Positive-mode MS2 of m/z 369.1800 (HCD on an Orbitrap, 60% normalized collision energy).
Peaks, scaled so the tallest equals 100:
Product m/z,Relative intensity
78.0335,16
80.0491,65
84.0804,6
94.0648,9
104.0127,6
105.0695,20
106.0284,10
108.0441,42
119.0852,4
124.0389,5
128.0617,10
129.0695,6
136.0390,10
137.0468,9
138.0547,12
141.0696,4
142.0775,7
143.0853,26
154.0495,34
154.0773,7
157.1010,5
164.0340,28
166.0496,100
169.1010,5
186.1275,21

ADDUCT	[M+H]+
NEUTRAL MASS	368.1736
CANDIDATE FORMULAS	C14H21FN8O3 (+1.8 ppm), C19H26F2N2OS (-1.8 ppm), C21H24N2O4 (-2.4 ppm), C12H26FN6O4P (-2.7 ppm); 33 CHNOPSFCl formulas within 5 ppm
FORMULA	C21H24N2O4
SMILES	COC(=O)c1cncc(C(=O)N2CCC(C(O)c3ccccc3C)CC2)c1
